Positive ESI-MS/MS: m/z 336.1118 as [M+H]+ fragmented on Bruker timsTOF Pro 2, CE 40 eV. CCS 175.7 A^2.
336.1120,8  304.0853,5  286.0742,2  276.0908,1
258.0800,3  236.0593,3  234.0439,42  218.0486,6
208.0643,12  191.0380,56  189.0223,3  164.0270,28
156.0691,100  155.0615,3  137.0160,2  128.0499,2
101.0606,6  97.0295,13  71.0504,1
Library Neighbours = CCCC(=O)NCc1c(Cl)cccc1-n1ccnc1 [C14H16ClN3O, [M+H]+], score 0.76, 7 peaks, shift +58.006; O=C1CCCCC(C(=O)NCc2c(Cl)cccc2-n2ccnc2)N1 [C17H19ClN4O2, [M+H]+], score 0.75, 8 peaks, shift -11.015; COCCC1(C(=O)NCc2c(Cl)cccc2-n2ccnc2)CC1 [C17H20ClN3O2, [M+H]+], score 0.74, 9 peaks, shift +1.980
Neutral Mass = 335.1037
Candidate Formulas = C16H18ClN3O3 (+2.5 ppm), C11H23F2NO4S2 (+2.6 ppm), C14H14F5N3O (-3.5 ppm), C11H24ClFNO5P (-5.8 ppm), C17H13N5O3 (+8.0 ppm); 74 CHNOPSFCl formulas within 10 ppm
Formula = C16H18ClN3O3
Precursor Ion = C16H19ClN3O3+
Smiles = COC1(C(=O)NCc2c(Cl)cccc2-n2ccnc2)CCOC1
